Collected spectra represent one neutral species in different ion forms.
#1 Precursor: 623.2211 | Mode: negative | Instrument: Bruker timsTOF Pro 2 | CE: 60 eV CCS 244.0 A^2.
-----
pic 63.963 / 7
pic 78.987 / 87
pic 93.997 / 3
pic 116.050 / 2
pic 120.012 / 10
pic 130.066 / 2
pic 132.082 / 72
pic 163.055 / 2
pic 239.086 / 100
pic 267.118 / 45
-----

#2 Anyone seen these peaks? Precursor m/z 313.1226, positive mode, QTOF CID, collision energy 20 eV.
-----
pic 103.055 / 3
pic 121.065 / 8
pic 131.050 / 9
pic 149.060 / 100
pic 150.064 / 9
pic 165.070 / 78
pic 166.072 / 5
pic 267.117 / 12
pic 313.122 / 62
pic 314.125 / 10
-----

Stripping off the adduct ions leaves 312.1142 from 623.2211 as [2M-H]-; 312.1153 from 313.1226 as [M+H]+.
1. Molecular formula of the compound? C14H20N2O4S
2. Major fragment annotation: from the [2M-H]- precursor, 239.086 C11H15N2O2S-, 132.082 C9H10N-, 120.012 C3H6NO2S-, 78.987 CH3O2S-, 63.963 O2S-
3. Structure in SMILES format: Cc1ccccc1C(C(=O)O)N1CCN(S(C)(=O)=O)CC1
4. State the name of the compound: 2-(4-methanesulfonylpiperazin-1-yl)-2-(2-methylphenyl)acetic acid
